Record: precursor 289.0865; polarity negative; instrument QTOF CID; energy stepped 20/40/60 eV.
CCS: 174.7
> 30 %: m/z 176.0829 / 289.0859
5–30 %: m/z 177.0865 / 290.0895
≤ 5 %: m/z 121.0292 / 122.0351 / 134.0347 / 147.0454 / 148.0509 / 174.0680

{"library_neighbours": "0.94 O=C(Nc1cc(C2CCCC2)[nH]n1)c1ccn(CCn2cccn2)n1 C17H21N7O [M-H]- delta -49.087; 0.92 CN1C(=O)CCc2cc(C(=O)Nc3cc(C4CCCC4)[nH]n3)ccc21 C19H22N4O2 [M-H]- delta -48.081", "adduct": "[M-H]-", "candidate_formulas": "C7H14F4N6S (+0.3 ppm), C14H15ClN4O (+1.2 ppm), C12H11FN6O2 (+3.5 ppm), C16H15FO4 (-5.7 ppm); 49 CHNOPSFCl formulas within 10 ppm", "formula": "C14H15ClN4O", "fragments": "176.0829 C9H10N3O-", "rdbe": "9", "smiles": "O=C(Nc1cc(C2CCCC2)[nH]n1)c1cc(Cl)ccn1"}
